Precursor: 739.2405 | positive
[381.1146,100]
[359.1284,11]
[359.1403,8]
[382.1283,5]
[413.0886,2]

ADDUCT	[2M+Na]+
NEUTRAL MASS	358.1253
FORMULA	C15H17F3N4O3
INSTRUMENT	Bruker timsTOF Pro 2
COLLISION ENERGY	40 eV
